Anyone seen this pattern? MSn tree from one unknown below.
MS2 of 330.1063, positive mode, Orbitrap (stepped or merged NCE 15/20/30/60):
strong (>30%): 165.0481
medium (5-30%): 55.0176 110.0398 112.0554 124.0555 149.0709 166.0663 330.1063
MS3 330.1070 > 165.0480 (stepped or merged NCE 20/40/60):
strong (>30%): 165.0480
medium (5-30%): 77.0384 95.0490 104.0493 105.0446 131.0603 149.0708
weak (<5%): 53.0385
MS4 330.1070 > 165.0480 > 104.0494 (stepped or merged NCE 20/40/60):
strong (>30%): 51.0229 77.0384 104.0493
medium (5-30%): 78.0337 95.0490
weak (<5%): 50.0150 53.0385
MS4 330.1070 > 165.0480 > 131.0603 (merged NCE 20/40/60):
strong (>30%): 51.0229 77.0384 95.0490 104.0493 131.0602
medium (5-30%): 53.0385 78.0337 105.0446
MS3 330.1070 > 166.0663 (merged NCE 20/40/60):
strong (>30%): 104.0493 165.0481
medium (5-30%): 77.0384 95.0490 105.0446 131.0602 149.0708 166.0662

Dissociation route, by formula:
C17H17FN3OS+ -(C9H8FNO)-> C8H9N2S+ -(CH3NS)-> C7H6N+
C17H17FN3OS+ -(C9H8FNO)-> C8H9N2S+ -(H2S)-> C8H7N2+
C17H17FN3OS+ -(C8H8N2S)-> C9H9FNO+
adduct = [M+H]+
formula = C17H16FN3OS
smiles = Cc1cc(C)c(C#N)c(SCCC(=O)Nc2ccc(F)cc2)n1
